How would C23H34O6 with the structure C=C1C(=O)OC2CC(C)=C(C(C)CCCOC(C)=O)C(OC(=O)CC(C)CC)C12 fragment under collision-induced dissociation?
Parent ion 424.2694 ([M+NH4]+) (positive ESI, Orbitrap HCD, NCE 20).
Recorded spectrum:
185.1330 <1.00> "C14H17+" | 213.1281 <0.24> "C15H17O+" | 175.0760 <0.16> "C11H11O2+" | 245.1543 <0.16> "C16H21O2+" | 195.1174 <0.13> | 291.1602 <0.12> "C17H23O4+" | 231.1387 <0.12> "C15H19O2+" | 143.0859 <0.10> "C11H11+" | 203.1437 <0.07> "C14H19O+" | 203.1074 <0.04> "C13H15O2+" |
147.0808 <0.04> "C10H11O+" | 189.0916 <0.03> "C12H13O2+" | 157.1015 <0.03> "C12H13+" | 319.1914 <0.03> "C19H27O4+" | 273.1859 <0.02> "C18H25O2+" | 273.1496 <0.02> "C17H21O3+"
